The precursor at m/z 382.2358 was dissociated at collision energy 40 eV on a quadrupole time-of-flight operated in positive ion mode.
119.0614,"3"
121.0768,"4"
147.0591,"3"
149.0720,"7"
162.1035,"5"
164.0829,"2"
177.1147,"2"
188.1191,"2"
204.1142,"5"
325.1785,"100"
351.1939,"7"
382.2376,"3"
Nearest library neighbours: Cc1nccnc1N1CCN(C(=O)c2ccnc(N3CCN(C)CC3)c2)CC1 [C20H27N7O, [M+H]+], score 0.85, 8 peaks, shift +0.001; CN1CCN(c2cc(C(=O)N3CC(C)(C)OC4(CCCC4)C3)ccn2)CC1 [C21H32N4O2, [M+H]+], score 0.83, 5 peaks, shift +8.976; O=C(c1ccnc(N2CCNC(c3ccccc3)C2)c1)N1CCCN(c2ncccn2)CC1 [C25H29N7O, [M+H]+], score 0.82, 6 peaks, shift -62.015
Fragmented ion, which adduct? [M+H]+
Formula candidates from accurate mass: C19H31F4NO2 (-1.5 ppm), C20H27N7O (+2.1 ppm), C12H28FN9O4 (+9.7 ppm); 37 CHNOPSFCl formulas within 10 ppm
State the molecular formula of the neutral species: C20H27N7O
Major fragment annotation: 351.1939 C19H23N6O+, 325.1785 C17H21N6O+, 204.1142 C11H14N3O+, 162.1035 C9H12N3+, 149.0720 C8H9N2O+, 121.0768 C7H9N2+, 119.0614 C7H7N2+
Key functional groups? amide; tertiary amine; pyridine; piperidine; piperazine; pyrimidine
Structure, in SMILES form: CN1CCN(c2cc(C(=O)N3CCCC(c4ccnc(N)n4)C3)ccn2)CC1
